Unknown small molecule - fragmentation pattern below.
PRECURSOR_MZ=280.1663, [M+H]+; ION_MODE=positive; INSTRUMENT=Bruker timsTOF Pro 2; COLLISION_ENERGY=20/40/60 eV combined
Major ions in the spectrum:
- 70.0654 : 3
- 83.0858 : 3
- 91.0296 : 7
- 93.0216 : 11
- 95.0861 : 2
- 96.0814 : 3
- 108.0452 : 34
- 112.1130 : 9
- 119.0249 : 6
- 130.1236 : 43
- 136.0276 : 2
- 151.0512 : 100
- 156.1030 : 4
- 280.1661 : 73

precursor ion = C14H22N3O3+
fragments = 156.1030 C8H14NO2+, 151.0512 C7H7N2O2+, 130.1236 C7H16NO+, 119.0249 C6H3N2O+, 112.1130 C7H14N+, 108.0452 C6H6NO+, 93.0216 C5H3NO+, 91.0296 C5H3N2+
formula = C14H21N3O3
groups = alcohol; methoxy; urea; pyridine; piperidine
smiles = COc1cccc(NC(=O)N2CCC(C)(CO)CC2)n1
name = 4-(hydroxymethyl)-N-(6-methoxypyridin-2-yl)-4-methylpiperidine-1-carboxamide
